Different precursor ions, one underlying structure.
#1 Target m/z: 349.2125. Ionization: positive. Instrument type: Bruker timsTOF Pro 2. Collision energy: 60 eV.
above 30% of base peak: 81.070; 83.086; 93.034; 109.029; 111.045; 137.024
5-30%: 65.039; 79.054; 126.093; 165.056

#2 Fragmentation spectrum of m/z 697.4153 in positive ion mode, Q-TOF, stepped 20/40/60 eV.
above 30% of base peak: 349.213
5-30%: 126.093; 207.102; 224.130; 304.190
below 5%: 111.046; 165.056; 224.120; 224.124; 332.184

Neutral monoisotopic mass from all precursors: 348.2052 from 349.2125 as [M+H]+; 348.2040 from 697.4153 as [2M+H]+.
Best-fit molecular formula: C19H28N2O4. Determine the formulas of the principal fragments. from the [2M+H]+ precursor, 349.213 C19H29N2O4+; 304.190 C18H26NO3+; 224.130 C12H18NO3+; 207.102 C12H15O3+; 126.093 C7H12NO+. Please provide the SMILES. C1CC(C(N)=O)CCC1NC(=O)c1ccc(OCCC)c(OCC)c1.
